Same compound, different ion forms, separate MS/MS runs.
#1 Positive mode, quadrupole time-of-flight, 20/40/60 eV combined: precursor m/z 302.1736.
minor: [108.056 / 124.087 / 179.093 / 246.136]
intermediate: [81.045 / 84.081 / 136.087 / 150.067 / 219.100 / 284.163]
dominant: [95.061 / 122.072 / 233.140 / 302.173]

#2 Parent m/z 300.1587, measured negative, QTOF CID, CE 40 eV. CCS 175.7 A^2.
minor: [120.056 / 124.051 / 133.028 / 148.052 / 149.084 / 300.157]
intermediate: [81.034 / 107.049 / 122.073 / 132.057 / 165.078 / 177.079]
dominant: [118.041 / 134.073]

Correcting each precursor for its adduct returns 301.1663 from 302.1736 as [M+H]+; 301.1660 from 300.1587 as [M-H]-.
Question: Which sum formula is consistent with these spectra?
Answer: C14H19N7O
Question: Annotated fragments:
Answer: from the [M-H]- precursor, 177.079 C8H9N4O-; 165.078 C7H9N4O-; 134.073 C7H8N3-; 122.073 C6H8N3-; 118.041 C6H4N3-
Question: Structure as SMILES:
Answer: O=C(c1cc(C)nc(NC)n1)N1CCCCC1c1nc[nH]n1
